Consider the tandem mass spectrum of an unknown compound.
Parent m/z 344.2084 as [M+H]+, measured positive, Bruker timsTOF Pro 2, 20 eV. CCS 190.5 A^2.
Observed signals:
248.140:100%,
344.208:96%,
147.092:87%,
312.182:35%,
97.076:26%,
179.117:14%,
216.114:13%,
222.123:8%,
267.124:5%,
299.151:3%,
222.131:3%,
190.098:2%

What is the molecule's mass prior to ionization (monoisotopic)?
343.2008
Molecular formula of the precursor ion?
C18H26N5O2+
Major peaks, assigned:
312.182 C17H22N5O+; 267.124 C15H15N4O+; 248.140 C13H18N3O2+; 222.123 C11H16N3O2+; 216.114 C12H14N3O+; 179.117 C10H15N2O+; 147.092 C9H11N2+; 97.076 C5H9N2+
Annotation, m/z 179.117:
C10H15N2O+
Losses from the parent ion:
CH4O (methanol) to 312.182
Formula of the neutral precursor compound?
C18H25N5O2
How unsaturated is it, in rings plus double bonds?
9
List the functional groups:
amide; methoxy; aniline nitrogen; pyridine; pyrrolidine; imidazole
Which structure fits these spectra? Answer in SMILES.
COC1CC(c2nc(C)c(C)[nH]2)N(c2ccc(C(=O)N(C)C)cn2)C1
